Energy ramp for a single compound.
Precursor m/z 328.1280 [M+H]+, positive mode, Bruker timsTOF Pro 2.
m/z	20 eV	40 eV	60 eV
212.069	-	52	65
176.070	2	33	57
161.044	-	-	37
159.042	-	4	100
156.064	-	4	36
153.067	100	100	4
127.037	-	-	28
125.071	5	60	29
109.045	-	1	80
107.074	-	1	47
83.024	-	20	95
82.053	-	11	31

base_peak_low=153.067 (C7H9N2O2+); base_peak_high=159.042 (C8H6F3+)
Write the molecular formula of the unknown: C15H16F3N3O2. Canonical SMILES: Cc1noc(CCCC(=O)Nc2ccc(C)c(C(F)(F)F)c2)n1.
